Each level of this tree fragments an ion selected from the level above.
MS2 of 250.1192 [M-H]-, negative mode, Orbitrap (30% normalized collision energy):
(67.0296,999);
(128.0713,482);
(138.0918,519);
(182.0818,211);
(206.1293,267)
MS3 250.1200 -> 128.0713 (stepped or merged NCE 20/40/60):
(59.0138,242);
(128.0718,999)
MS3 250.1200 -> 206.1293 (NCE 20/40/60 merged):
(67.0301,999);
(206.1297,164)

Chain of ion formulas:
C12H16N3O3- -(C6H6N2O)-> C6H10NO2-
C12H16N3O3- -(CO2)-> C11H16N3O-
- Formula: C12H17N3O3
- What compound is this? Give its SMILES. O=C(O)CC1CCCN1C(=O)CCn1cccn1
